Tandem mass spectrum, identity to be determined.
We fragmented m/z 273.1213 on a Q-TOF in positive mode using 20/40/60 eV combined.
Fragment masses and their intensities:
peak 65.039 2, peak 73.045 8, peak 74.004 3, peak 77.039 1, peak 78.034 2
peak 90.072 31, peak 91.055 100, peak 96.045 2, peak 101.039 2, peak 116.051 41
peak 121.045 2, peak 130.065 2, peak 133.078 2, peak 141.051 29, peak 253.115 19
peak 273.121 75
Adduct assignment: [M+H]+
Write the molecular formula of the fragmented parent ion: C13H16F3N2O+
What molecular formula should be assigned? C13H15F3N2O
Elucidated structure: O=C(NC(c1ccccc1)C(F)F)N1CC(CF)C1
